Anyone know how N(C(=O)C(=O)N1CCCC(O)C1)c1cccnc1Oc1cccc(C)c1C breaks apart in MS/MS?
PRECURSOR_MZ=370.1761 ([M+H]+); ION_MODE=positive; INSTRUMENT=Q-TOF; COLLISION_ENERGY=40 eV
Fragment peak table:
-----
[241.0978]=999 C14H13N2O2+
[215.1181]=29 C13H15N2O+
[185.1075]=43 C12H13N2+
[105.0700]=79 C8H9+
[84.0811]=63 C5H10N+
-----
